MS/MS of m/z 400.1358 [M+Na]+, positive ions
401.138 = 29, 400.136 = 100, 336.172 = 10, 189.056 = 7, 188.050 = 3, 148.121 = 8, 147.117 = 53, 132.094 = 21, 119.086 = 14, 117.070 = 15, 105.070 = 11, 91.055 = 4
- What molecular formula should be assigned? C20H24FNO3S
- Which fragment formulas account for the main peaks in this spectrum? 147.117 C11H15+; 132.094 C10H12+; 119.086 C9H11+; 117.070 C9H9+; 91.055 C7H7+
- Diagnostic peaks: 91.055 = benzyl/tropylium
- Which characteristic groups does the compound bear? amide; sulfone; benzene ring; aryl fluoride
- What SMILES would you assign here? CC(C(=O)Nc1ccccc1F)S(=O)(=O)Cc1ccc(C(C)(C)C)cc1
- Instrument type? Bruker timsTOF Pro 2
- CE: stepped 20/40/60 eV
- CCS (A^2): 195.6
